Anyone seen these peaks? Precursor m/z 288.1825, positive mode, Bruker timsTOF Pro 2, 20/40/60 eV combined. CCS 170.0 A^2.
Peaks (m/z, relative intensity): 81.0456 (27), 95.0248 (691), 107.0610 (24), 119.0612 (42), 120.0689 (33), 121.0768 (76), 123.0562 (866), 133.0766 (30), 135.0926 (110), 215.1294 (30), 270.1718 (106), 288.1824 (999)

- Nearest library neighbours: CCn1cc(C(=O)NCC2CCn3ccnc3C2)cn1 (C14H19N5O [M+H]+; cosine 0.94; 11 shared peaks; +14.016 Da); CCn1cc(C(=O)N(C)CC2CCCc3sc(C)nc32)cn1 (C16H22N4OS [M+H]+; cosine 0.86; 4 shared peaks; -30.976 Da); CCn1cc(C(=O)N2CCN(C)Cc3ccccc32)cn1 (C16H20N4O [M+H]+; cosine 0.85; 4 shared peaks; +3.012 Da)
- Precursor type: [M+H]+
- What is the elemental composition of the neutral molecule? C15H21N5O
- Annotated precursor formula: C15H22N5O+
- Annotated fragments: 135.0926 C8H11N2+, 123.0562 C6H7N2O+, 95.0248 C4H3N2O+
- Predicted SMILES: CCn1cc(C(=O)N(C)CC2CCn3ccnc3C2)cn1
- Identified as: 1-ethyl-N-({5H,6H,7H,8H-imidazo[1,2-a]pyridin-7-yl}methyl)-N-methyl-1H-pyrazole-4-carboxamide
